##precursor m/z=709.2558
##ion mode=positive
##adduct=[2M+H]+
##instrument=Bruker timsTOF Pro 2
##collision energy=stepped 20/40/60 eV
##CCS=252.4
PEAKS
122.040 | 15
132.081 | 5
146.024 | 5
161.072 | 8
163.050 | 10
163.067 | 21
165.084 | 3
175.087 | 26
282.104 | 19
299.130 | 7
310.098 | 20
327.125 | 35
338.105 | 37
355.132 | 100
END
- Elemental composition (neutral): C17H15FN6O2
- Main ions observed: 355.132 C17H16FN6O2+; 338.105 C17H13FN5O2+; 175.087 C10H11N2O+
- Enter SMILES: CC(C(=O)Nc1ccc(C(N)=O)cc1)n1nnc(-c2ccc(F)cc2)n1
